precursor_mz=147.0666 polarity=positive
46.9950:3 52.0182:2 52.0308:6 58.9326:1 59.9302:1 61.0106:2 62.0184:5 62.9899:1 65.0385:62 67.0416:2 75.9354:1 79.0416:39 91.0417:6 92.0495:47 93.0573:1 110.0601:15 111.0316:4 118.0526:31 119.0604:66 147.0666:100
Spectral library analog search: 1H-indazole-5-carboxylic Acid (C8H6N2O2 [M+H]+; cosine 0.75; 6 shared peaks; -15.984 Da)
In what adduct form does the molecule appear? [M+H]+
Top-ranked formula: C7H6N4
Compound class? Pyridines and derivatives / Pyridyltriazoles
Propose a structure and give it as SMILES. c1cncc(-c2cn[nH]n2)c1
MS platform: Orbitrap ID-X
Collision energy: merged NCE 20/45/60
